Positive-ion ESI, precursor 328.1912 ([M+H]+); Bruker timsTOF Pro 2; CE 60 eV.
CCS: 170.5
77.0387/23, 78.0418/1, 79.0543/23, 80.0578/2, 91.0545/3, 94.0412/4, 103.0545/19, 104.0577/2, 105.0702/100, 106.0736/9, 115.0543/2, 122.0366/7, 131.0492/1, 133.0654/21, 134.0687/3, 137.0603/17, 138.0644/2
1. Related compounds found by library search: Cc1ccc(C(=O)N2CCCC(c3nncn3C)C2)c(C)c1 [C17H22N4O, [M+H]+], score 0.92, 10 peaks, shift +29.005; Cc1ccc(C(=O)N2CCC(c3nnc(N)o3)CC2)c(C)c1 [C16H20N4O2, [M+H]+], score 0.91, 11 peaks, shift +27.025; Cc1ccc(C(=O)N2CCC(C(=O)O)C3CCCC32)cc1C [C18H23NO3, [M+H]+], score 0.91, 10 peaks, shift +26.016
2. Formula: C20H25NO3
3. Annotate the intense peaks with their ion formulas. 105.0702 C8H9+, 79.0543 C6H7+, 77.0387 C6H5+
4. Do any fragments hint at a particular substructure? 91.0545 = benzyl/tropylium; 77.0387 = phenyl
5. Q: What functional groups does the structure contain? phenol, methoxy, secondary amine, benzene ring
6. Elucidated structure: COc1ccc(CCC(C)NC2CCOc3ccccc32)cc1O
